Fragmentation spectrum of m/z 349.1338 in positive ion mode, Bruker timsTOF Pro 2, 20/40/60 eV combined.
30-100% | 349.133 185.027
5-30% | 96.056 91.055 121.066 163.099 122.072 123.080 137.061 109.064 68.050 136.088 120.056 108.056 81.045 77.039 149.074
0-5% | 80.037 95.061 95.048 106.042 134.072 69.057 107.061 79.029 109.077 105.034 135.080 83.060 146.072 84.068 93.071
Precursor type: [M+H]+. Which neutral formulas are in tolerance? C24H16N2O (+0.7 ppm), C16H26ClO4P (+2.3 ppm), C16H20N4O3S (+2.6 ppm), C18H18F2N2O3 (-5.8 ppm), C16H17FN4O4 (+9.0 ppm); 87 CHNOPSFCl formulas within 10 ppm. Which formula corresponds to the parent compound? C16H20N4O3S. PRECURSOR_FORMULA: C16H21N4O3S+. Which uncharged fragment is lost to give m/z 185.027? C8H12N4. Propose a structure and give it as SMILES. c1(N2CCN(S(=O)(=O)c3ccc(OC)c(C)c3)CC2)cnccn1.
